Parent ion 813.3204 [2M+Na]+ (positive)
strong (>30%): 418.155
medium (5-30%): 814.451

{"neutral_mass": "395.1645", "formula": "C22H22FN3O3", "rdbe": "13", "instrument": "Bruker timsTOF Pro 2", "collision_energy": "20/40/60 eV combined", "ccs": "282.8"}
